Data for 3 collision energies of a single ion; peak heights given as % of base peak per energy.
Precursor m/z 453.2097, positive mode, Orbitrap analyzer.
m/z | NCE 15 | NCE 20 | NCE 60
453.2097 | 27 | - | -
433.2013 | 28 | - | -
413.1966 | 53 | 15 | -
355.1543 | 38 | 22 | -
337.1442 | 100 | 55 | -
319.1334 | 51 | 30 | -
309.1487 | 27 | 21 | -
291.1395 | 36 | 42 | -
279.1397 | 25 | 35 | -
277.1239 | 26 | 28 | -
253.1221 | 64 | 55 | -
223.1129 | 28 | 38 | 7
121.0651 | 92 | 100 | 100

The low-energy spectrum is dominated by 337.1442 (C18H22FO5+), the high-energy spectrum by 121.0651 (C8H9O+).
How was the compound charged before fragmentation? [M+H]+
What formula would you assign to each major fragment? 433.2013 C24H30FO6+; 413.1966 C24H29O6+; 355.1543 C21H23O5+; 337.1442 C18H22FO5+; 291.1395 C17H20FO3+; 279.1397 C13H21F2O4+; 277.1239 C16H18FO3+; 253.1221 C17H17O2+
Formula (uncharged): C24H30F2O6
Compound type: Lipids and lipid-like molecules > Steroids and steroid derivatives > Hydroxysteroids
Translate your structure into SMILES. CC1(C)OC2CC3C4CC(F)C5=CC(=O)C=CC5(C)C4(F)C(O)CC3(C)C2(C(=O)CO)O1
What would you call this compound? Fluocinolone acetonide
